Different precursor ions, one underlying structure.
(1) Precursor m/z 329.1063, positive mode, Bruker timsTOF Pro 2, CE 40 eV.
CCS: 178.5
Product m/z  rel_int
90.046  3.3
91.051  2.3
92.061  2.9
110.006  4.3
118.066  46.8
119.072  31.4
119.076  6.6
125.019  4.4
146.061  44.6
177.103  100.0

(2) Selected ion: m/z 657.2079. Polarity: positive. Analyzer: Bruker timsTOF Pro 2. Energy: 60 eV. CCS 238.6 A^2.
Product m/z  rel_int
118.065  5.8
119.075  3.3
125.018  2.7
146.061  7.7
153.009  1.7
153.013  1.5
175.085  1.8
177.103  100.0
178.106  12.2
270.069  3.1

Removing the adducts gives 328.0990 from 329.1063 as [M+H]+, 328.1003 from 657.2079 as [2M+H]+.
Proposed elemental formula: C16H16N4O2S
Interpreted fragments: from the [M+H]+ precursor, 177.103 C10H13N2O+; 146.061 C9H8NO+; 119.072 C8H9N+; 118.066 C8H8N+; 90.046 C7H6+
Give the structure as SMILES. CNC(=O)Cc1ccc(NCc2nc(-c3cccs3)no2)cc1
